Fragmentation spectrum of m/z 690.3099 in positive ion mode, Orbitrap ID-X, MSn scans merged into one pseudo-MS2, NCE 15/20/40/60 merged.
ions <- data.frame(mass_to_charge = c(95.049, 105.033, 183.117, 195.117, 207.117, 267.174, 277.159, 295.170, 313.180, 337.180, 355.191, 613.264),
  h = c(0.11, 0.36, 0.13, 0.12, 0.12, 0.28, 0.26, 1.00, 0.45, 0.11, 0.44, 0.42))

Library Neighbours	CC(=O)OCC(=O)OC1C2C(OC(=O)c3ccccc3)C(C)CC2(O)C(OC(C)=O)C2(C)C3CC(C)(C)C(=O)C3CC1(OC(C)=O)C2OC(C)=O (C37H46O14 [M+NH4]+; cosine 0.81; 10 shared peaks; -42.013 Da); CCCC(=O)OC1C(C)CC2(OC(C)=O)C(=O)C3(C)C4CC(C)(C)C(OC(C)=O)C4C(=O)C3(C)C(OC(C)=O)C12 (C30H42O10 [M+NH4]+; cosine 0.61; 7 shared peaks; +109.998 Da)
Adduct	[M+NH4]+
Neutral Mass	672.2782
Formula	C35H44O13
Fragments	613.264 C33H41O11+, 105.033 C7H5O+, 95.049 C6H7O+
Diagnostic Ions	105.033 = benzoyl
Rdbe	14
Class	Lipids and lipid-like molecules > Prenol lipids > Diterpenoids
Np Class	Terpenoids / Diterpenoids / Segetane diterpenoids
Smiles	CC(=O)OC1C2(O)CC(C)C(OC(=O)c3ccccc3)C2C(OC(=O)CO)C2(OC(C)=O)CC3C(=O)C(C)(C)CC3C1(C)C2OC(C)=O
Main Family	Euphorbiaceae
